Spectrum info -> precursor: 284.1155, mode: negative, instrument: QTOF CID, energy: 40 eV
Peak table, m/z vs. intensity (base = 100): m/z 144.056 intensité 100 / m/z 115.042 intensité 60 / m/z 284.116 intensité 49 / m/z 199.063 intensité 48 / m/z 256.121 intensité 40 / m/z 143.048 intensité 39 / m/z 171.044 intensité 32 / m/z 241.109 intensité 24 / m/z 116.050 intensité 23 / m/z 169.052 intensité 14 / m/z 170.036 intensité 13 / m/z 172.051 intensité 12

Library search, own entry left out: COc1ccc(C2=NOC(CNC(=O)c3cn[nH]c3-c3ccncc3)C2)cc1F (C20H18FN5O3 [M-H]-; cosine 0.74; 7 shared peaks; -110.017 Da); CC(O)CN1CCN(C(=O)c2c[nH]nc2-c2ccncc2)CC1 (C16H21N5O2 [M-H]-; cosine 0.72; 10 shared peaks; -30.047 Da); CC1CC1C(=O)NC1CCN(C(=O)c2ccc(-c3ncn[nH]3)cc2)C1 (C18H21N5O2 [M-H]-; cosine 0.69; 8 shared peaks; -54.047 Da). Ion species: [M-H]-. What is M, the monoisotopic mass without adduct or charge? 285.1226. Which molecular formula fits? C14H15N5O2. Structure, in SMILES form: O=C(c1cn[nH]c1-c1ccncc1)N1CCCNC(=O)C1.
